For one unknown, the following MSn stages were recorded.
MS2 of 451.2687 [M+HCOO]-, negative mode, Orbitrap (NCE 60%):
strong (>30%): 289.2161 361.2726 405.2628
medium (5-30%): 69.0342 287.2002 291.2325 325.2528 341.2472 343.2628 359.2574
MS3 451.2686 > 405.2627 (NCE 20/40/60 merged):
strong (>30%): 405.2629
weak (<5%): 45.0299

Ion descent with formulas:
C25H39O7- -(CH2O2)-> C24H37O5-
formula	C24H38O5
class	Bile acids, alcohols and derivatives
smiles	CC(CCC(=O)O)C1CCC2C3C(O)CC4CC(=O)CCC4(C)C3CC(O)C12C
name	7 alpha,12alpha-Dihydroxy-3-ketocholanic acid
reported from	Pimelobacter simplex
